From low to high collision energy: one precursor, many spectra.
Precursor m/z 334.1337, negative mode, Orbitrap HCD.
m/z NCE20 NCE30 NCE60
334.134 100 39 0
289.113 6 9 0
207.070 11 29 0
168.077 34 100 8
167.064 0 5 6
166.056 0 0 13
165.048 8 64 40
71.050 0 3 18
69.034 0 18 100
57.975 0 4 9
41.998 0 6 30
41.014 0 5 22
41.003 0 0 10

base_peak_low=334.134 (C15H20N5O2S-); base_peak_high=69.034 (C4H5O-)
- The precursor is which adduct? [M-H]-
- Annotated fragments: 207.070 C9H11N4S-; 71.050 C4H7O-; 69.034 C4H5O-; 41.998 CNO-; 41.003 C2HO-
- Molecular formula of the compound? C15H21N5O2S
- Report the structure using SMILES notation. C1CCCC1c1cn2nc(N3CCC(O)(C(N)=O)CC3)sc2n1
